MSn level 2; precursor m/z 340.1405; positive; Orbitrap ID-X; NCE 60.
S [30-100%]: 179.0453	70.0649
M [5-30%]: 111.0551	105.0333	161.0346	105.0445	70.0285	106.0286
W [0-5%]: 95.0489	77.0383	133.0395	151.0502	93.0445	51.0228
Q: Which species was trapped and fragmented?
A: [M+H]+
Q: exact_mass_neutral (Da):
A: 339.1331
Q: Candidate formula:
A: C17H17N5O3
Q: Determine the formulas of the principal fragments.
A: 161.0346 C8H5N2O2+; 111.0551 C5H7N2O+; 105.0445 C6H5N2+; 70.0649 C4H8N+; 70.0285 C3H4NO+
Q: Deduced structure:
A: Cc1nccc(OC2CCN(C(=O)c3cc(-c4ccco4)[nH]n3)C2)n1
